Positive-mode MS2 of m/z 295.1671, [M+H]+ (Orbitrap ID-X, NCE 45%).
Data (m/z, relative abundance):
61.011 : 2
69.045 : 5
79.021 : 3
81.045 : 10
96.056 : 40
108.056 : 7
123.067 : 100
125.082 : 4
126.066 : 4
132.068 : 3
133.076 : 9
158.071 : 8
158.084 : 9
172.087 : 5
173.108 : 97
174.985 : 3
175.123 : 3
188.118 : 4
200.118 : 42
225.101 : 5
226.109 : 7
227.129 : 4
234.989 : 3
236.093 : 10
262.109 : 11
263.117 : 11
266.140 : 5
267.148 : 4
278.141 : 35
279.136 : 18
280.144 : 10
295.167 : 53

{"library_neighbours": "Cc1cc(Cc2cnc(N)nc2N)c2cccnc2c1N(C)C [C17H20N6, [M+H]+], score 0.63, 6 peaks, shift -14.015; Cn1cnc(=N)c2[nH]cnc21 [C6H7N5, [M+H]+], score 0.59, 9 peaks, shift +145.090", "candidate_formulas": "C13H27O5P (+0.7 ppm), C16H18N6 (+1.8 ppm), C15H23ClN4 (-4.4 ppm); 12 CHNOPSFCl formulas within 5 ppm", "formula": "C16H18N6", "precursor_ion": "C16H19N6+", "fragments": "200.118 C12H14N3+; 173.108 C11H13N2+; 123.067 C5H7N4+", "smiles": "CC(C)c1ccc2ncnc(NCc3nccc(N)n3)c2c1"}
